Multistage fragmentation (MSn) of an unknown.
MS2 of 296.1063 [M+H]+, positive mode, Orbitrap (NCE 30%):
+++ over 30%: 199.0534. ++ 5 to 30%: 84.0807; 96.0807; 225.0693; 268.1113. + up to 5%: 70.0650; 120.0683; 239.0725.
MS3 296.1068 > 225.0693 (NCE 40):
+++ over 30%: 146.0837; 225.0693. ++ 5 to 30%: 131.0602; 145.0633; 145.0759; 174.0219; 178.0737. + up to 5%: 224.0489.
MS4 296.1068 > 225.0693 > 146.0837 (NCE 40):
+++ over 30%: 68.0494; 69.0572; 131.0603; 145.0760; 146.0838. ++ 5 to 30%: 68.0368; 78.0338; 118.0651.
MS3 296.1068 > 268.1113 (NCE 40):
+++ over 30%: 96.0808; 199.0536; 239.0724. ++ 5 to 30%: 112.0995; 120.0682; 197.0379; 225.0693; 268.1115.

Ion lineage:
C13H18N3O3S+ -(C3H5NO)-> C10H13N2O2S+ -(CH3O2S)-> C9H10N2+
C13H18N3O3S+ -(CO)-> C12H18N3O2S+
Which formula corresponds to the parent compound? C13H17N3O3S. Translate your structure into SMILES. c1cc(S(C)(=O)=O)cnc1N1CCN(C2CC2)C(=O)C1. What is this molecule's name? 1-cyclopropyl-4-(5-methanesulfonylpyridin-2-yl)piperazin-2-one.
